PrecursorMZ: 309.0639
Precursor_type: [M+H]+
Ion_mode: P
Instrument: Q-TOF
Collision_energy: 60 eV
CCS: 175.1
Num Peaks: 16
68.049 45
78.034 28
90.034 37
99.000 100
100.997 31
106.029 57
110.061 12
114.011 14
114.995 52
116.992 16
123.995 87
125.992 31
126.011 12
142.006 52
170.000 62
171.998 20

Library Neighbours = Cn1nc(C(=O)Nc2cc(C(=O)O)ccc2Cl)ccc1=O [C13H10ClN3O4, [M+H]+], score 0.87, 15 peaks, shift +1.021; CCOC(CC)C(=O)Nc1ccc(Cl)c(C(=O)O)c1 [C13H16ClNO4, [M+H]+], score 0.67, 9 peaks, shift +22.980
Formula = C14H13ClN2O4
Precursor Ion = C14H14ClN2O4+
Fragments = 170.000 C7H5ClNO2+; 142.006 C6H5ClNO+; 123.995 C6H3ClN+; 110.061 C6H8NO+; 106.029 C6H4NO+; 90.034 C6H4N+; 78.034 C5H4N+; 68.049 C4H6N+
Groups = carboxylic acid, amide, benzene ring, aryl chloride
Name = 4-chloro-3-[2-(3,5-dimethyl-1,2-oxazol-4-yl)acetamido]benzoic acid
Smiles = Cc1noc(C)c1CC(=O)Nc1cc(C(=O)O)ccc1Cl
